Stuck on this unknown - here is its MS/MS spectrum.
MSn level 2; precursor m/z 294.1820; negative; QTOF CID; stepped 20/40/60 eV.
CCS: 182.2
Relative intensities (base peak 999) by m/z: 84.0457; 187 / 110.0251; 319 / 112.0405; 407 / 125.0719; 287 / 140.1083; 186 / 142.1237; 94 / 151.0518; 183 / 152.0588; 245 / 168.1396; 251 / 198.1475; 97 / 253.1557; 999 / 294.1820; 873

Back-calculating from [M-H]-, 294.1820 + 1.0073 yields a neutral mass of 295.1893 Da.
For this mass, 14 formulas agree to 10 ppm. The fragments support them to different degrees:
C15H25N3O3 -1.1 ppm, 97%
C10H26ClN7O +1.8 ppm, 88%
C9H26N7O2P +2.4 ppm, 85%
Chosen: C15H25N3O3. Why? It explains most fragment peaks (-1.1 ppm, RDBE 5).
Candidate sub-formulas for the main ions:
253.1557 C13H21N2O3-, loss of acetonitrile (C2H3N)
152.0588 C7H8N2O2-, loss of C8H16NO
125.0719 C6H9N2O-, loss of C9H15NO2
110.0251 C5H4NO2-, loss of C10H20N2O
84.0457 C4H6NO-, loss of C11H18N2O2
Here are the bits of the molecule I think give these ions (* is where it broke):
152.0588 *C(=O)Nc1c(C)noc1CC
125.0719 *Nc1c(C)noc1CC
The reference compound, CCc1onc(C)c1NC(=O)N1CCCC(CC)(CO)C1, has the formula C15H25N3O3.
